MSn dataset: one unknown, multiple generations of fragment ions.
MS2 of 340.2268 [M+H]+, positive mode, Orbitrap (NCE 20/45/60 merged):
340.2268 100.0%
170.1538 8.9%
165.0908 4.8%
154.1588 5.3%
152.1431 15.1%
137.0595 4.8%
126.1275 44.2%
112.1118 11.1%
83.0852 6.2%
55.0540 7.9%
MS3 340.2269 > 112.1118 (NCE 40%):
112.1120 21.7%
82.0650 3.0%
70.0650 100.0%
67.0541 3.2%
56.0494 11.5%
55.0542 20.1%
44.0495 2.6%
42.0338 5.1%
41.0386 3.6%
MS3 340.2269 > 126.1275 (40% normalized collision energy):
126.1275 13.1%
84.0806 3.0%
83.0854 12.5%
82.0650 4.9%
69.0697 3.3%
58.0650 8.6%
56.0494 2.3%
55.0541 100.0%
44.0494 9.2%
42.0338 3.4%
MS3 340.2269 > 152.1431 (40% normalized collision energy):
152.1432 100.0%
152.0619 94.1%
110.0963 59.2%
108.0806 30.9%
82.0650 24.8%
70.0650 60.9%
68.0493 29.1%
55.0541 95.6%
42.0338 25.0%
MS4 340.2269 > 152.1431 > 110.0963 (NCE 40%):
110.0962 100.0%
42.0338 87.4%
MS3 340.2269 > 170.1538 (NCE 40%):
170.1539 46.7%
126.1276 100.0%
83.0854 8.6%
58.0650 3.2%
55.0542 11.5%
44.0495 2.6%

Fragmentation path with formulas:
C22H30NO2+ -(C15H16O2)-> C7H14N+
C22H30NO2+ -(C14H14O2)-> C8H16N+
C22H30NO2+ -(C12H12O2)-> C10H18N+ -(C3H6)-> C7H12N+
C22H30NO2+ -(C12H10O)-> C10H20NO+
formula	C22H29NO2
smiles	CC1CC(C)CN(CC(O)COc2ccc(-c3ccccc3)cc2)C1
